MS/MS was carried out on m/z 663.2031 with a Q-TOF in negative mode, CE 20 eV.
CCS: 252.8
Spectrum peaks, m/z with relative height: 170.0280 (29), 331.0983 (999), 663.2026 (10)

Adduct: [2M-H]-
So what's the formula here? C14H16N6O2S
Major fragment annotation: 331.0983 C14H15N6O2S-
Connectivity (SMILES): Cc1nc2ccc(NCCc3ccc(S(N)(=O)=O)cc3)nn2n1
Putative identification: 4-[2-({2-methyl-[1,2,4]triazolo[1,5-b]pyridazin-6-yl}amino)ethyl]benzene-1-sulfonamide
